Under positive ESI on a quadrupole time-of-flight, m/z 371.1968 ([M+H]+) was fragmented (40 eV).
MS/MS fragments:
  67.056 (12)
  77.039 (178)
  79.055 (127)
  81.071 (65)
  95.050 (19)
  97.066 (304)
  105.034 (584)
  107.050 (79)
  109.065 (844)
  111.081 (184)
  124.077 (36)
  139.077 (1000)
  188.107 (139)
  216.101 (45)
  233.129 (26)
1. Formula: C21H26N2O4
2. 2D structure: c1ccccc1C(=O)N1CCC(C(=O)NC(COC)c2ccc(C)o2)CC1
